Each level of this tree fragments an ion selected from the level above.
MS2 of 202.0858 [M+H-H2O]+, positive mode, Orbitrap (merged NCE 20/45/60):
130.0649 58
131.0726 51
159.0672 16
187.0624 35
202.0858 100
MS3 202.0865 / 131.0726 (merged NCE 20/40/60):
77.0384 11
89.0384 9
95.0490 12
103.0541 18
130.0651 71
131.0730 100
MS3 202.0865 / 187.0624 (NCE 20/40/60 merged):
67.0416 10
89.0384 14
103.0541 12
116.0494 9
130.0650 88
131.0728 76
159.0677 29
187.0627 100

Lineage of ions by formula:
C12H12NO2+, minus C3H3O2 gives C9H9N+
C12H12NO2+, minus CH3 gives C11H9NO2+
Formula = C12H13NO3
Name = 5-Methoxy-1,2-dimethyl-1H-indole-3-carboxylic acid
Smiles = C(=O)(O)c1c(C)n(C)c2ccc(OC)cc12
